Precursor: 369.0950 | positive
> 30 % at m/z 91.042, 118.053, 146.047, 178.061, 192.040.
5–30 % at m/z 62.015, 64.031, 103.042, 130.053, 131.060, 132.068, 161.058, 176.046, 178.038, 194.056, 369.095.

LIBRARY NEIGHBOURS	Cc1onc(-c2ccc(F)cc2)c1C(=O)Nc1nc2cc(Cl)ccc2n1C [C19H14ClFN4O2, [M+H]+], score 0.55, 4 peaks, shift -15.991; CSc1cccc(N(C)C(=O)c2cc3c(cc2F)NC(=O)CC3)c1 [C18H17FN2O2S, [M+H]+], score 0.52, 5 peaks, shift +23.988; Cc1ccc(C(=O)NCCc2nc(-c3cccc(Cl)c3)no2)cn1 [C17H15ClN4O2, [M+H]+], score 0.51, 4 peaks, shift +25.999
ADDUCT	[M+H]+
CANDIDATE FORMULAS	C16H12N6O5 (+2.2 ppm), C8H16F4N6O4S (-3.4 ppm), C21H15ClF2N2 (-4.0 ppm); 72 CHNOPSFCl formulas within 5 ppm
FORMULA	C16H12N6O5
FRAGMENTS	192.040 C8H6N3O3+, 178.061 C8H8N3O2+, 176.046 C8H6N3O2+, 146.047 C8H6N2O+, 118.053 C7H6N2+
CLASS	Organoheterocyclic compounds / Benzimidazoles
SMILES	O=[N+]([O-])c1ccc2nc(COCc3nc4ccc([N+](=O)[O-])cc4[nH]3)[nH]c2c1
INSTRUMENT	Orbitrap ID-X, MSn scans merged into one pseudo-MS2
COLLISION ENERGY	merged NCE 20/30/40/60
